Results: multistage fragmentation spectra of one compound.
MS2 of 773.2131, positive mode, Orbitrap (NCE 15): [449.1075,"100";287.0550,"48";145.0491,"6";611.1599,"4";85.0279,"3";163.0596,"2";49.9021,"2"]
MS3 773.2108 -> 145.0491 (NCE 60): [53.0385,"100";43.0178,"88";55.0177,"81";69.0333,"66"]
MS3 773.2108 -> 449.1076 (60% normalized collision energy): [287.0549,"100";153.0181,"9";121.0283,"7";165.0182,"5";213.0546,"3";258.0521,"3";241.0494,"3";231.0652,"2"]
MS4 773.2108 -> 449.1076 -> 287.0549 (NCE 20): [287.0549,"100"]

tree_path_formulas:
C33H41O21+ -(C27H32O17)-> C6H9O4+
C33H41O21+ -(C12H20O10)-> C21H21O11+ -(C6H10O5)-> C15H11O6+
Q: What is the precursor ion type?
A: [M+H]+
Q: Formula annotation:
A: C33H40O21
Q: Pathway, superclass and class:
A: Shikimates and Phenylpropanoids / Flavonoids / Flavonols
Q: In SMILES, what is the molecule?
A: O=c1c(OC2OC(CO)C(O)C(O)C2OC2OC(CO)C(O)C(O)C2O)c(-c2ccc(O)cc2)oc2cc(OC3OC(CO)C(O)C(O)C3O)cc(O)c12
Q: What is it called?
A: Kaempferol 3-sophoroside-7-glucoside
